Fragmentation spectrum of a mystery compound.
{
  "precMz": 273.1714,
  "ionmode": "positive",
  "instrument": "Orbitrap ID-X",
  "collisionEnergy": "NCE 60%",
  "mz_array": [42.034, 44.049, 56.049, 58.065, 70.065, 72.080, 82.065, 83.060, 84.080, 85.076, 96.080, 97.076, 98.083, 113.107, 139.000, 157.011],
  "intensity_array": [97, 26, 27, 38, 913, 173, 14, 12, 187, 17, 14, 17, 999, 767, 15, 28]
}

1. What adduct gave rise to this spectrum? [M+H]+
2. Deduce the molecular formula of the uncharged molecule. C15H20N4O
3. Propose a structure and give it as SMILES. CC1CN(Cc2nc(Cc3ccccc3)no2)CCN1
